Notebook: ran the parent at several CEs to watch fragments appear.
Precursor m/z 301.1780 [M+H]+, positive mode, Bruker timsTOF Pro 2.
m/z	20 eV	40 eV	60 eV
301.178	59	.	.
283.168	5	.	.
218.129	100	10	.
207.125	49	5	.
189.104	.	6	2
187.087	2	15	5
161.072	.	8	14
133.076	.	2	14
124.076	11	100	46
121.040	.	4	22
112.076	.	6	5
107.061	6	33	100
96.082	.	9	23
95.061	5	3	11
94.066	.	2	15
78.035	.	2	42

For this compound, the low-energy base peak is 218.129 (C12H16N3O+) and the high-energy base peak is 107.061 (C6H7N2+).
Q: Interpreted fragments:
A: 218.129 C12H16N3O+; 207.125 C10H15N4O+; 187.087 C11H11N2O+; 161.072 C9H9N2O+; 133.076 C8H9N2+; 124.076 C7H10NO+; 121.040 C6H5N2O+; 107.061 C6H7N2+
Q: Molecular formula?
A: C15H20N6O
Q: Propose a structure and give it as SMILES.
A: Cn1ncnc1CN1CCCC(C(=O)Nc2ccccn2)C1
Q: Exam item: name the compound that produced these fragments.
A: 1-[(1-methyl-1H-1,2,4-triazol-5-yl)methyl]-N-(pyridin-2-yl)piperidine-3-carboxamide
